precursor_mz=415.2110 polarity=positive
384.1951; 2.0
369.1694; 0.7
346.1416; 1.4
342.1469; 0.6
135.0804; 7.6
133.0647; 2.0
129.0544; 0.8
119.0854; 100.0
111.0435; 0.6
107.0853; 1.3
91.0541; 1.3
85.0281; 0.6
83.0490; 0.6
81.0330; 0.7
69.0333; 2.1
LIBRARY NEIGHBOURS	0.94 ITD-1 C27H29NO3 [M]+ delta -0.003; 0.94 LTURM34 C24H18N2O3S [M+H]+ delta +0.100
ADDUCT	[M+H-H2O]+
NEUTRAL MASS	432.2148
CANDIDATE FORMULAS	C24H32O7 (-1.2 ppm), C19H32F4O6 (+1.8 ppm), C17H29FN6O6 (+2.4 ppm), C22H31F3O5 (+4.5 ppm); 67 CHNOPSFCl formulas within 5 ppm
FORMULA	C24H32O7
INSTRUMENT	Orbitrap ID-X
COLLISION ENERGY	NCE 30
